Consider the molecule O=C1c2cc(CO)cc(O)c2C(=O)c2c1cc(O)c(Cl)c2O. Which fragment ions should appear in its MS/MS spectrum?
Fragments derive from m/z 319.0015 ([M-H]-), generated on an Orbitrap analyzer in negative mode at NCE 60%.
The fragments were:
DOMINANT (>30%) at m/z 198.0317 / 226.0266 / 227.0343 / 255.0290.
INTERMEDIATE (5-30%) at m/z 169.0294 / 170.0372 / 171.0451 / 197.0240 / 199.0397 / 225.0188 / 254.0212.
MINOR (<5%) at m/z 209.0239.
